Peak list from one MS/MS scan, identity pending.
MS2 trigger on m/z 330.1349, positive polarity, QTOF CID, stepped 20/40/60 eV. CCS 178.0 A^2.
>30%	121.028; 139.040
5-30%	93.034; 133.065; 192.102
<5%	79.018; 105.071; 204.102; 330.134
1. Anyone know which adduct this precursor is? [M+H]+
2. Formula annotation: C18H19NO5
3. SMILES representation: Cc1oc(CN(C)C(=O)C2COc3ccccc3C2)cc1C(=O)O
